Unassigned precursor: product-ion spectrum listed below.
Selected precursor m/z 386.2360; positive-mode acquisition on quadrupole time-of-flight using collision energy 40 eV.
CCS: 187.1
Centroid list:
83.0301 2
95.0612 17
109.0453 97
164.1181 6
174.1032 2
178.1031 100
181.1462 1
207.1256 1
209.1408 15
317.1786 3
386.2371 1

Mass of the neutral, [M+H]+ basis: 386.2360 - 1.0073 = 385.2287 Da
formula_candidates=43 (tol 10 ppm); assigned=C21H28FN5O; error=+2.4 ppm; rdbe=10
Explaining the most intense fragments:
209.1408 C10H17N4O+, loss of C11H12FN
178.1031 C11H13FN+, loss of C10H16N4O
164.1181 C9H14N3+, loss of C12H15FN2O
109.0453 C7H6F+, loss of C14H23N5O; fluorobenzyl
Fragmentation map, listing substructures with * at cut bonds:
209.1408 *C(=O)NC1CCc2nnc(C(C)C)n2C1
178.1031 *C1CCCN1Cc1ccc(F)cc1
164.1181 *C1CCc2nnc(C(C)C)n2C1
109.0453 *Cc1ccc(F)cc1
The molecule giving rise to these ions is CC(C)c1nnc2n1CC(NC(=O)C1CCCN1Cc1ccc(F)cc1)CC2 (C21H28FN5O).
